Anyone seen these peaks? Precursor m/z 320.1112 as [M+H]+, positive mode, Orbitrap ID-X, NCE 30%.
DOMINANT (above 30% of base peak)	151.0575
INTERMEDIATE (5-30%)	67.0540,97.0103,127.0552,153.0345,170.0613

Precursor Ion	C17H19FNO2S+
Formula	C17H18FNO2S
Rdbe	9
Smiles	c1cc(OC)c(F)cc1C(=O)NC1(c2cccs2)CCCC1
